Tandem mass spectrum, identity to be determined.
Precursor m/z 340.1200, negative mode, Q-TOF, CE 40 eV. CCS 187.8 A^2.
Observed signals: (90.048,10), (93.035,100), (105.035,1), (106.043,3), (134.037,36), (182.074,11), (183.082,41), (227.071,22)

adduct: [M-H]-
neutral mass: 341.1263
precursor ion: C19H18NO5-
fragments: 183.082 C13H11O-; 182.074 C13H10O-; 134.037 C8H6O2-; 93.035 C6H5O-; 90.048 C7H6-
formula: C19H19NO5
rdbe: 11
smiles: O=C(O)C1COCCN1C(=O)c1ccc(COc2ccccc2)cc1
